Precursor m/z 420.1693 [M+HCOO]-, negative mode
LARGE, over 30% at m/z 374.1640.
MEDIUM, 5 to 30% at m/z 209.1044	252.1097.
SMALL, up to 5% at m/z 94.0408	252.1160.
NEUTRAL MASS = 375.1707
CANDIDATE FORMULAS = C12H30ClN5O4S (+1.1 ppm), C18H22FN5O3 (+1.1 ppm), C10H26FN7O5S (+2.9 ppm), C13H23ClFN9O (+3.4 ppm), C10H23F2N7O6 (+8.8 ppm); 71 CHNOPSFCl formulas within 10 ppm
FORMULA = C18H22FN5O3
FRAGMENTS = 374.1640 C18H21FN5O3-; 252.1097 C10H14N5O3-; 209.1044 C9H13N4O2-
SMILES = O=C(NCCc1cccc(F)c1)Nc1ccn(CC(=O)N2CCOCC2)n1
INSTRUMENT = Bruker timsTOF Pro 2
COLLISION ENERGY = 20 eV
CCS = 202.3
